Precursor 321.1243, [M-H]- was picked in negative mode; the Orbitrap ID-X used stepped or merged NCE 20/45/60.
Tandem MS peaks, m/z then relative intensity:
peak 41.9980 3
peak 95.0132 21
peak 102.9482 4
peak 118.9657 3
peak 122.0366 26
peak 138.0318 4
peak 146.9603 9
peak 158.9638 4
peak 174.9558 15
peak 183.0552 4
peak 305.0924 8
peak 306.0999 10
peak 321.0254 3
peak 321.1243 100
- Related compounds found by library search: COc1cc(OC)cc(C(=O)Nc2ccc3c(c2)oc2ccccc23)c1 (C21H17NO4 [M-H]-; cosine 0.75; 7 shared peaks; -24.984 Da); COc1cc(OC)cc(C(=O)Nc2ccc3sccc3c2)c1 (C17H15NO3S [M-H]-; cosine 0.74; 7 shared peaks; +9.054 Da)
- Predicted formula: C19H18N2O3
- Annotate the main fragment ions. 306.0999 C18H14N2O3-; 305.0924 C18H13N2O3-; 122.0366 C7H6O2-
- Rings/DBs: 12
- Proposed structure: O(C)c1cc(OC)cc(C(=O)Nc2cccc3nc(C)ccc23)c1
